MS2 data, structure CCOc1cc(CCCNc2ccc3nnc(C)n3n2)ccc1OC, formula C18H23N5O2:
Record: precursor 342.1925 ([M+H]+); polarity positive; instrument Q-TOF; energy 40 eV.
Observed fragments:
high (over 30%): 312.1455
mid (5 to 30%): 135.0668	137.0825	149.0698	176.0935	270.1354	284.1500	298.1294	299.1356	326.1606	342.1925
low (up to 5%): 108.0682	124.0745	148.0806	150.0762	163.0846	164.0917	178.1083	310.1664
Collision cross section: 173.7
